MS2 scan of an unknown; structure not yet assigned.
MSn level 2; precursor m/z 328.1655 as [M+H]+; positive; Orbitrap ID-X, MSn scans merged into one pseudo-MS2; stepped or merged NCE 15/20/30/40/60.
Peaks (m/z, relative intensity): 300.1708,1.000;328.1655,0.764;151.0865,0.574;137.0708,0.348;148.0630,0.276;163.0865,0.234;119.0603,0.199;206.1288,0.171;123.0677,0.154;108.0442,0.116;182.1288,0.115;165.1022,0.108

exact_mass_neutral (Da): 327.1583
What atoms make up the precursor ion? C18H22N3O3+
What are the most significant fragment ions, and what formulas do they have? 300.1708 C17H22N3O2+, 206.1288 C11H16N3O+, 163.0865 C9H11N2O+, 151.0865 C8H11N2O+, 148.0630 C8H8N2O+, 137.0708 C7H9N2O+, 119.0603 C7H7N2+, 108.0442 C6H6NO+
Fragment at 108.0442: C6H6NO+
Determine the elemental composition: C18H21N3O3
rdbe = 10
Proposed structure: COc1cc(N2CCN(CCOc3ccccc3)CC2=O)ccn1
